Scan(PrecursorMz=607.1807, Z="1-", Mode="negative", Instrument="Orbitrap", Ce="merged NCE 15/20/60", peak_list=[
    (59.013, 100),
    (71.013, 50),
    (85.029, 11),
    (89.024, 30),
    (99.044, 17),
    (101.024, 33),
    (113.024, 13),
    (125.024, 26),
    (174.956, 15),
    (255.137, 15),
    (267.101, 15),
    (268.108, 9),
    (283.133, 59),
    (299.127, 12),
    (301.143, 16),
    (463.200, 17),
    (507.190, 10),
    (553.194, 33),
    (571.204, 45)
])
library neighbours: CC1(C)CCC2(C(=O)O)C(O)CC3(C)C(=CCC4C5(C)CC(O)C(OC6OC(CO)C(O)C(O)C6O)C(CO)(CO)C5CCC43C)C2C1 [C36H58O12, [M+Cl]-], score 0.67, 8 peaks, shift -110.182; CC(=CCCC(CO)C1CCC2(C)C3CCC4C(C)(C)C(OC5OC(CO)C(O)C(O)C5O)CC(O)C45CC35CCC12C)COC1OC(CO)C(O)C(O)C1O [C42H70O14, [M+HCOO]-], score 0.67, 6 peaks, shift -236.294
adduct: [M+Cl]-
formula: C26H36O14
precursor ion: C26H36ClO14-
class: Lipids and lipid-like molecules > Prenol lipids
np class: Terpenoids > Triterpenoids
smiles: C=C1C(O)C2(O)OCC34C(CC5C(C)=CC(OC6OC(CO)C(O)C(O)C6O)C(O)C5(C)C23)OC(=O)C(O)C14O
name: Eurycomanol 2-O-
